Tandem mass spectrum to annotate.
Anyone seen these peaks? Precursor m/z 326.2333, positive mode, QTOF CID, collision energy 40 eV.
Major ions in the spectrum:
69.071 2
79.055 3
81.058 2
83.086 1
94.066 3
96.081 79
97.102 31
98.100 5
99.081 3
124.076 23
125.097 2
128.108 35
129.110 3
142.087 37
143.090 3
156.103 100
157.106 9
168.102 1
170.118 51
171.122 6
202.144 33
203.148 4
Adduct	[M+H]+
Formula	C18H31NO4
Smiles	CCOC(=O)C1(COC)CCN(C(=O)CC2CCCCC2)CC1
